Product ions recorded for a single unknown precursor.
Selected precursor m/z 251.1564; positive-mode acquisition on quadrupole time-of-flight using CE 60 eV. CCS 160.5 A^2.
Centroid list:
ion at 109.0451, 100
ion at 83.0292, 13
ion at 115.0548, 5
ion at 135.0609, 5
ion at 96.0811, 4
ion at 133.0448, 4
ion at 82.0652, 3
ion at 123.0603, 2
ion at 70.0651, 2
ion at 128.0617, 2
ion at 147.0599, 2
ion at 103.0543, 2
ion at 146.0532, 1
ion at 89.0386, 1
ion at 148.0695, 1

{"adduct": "[M+H]+", "neutral_mass": "250.1481", "formula": "C14H19FN2O", "rdbe": "6", "smiles": "NC(=O)CN1CCC(Cc2ccccc2F)CC1"}
